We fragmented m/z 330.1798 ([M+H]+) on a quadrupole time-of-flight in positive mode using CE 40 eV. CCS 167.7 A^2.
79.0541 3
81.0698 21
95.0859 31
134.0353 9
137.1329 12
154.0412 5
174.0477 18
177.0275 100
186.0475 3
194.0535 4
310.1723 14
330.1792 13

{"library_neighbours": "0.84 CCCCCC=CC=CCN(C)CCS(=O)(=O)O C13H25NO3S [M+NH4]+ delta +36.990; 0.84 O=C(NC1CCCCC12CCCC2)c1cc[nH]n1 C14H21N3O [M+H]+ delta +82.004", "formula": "C16H22F3N3O", "smiles": "Cn1ncc(C(=O)N2CC3(C)CC2CC(C)(C)C3)c1C(F)(F)F"}
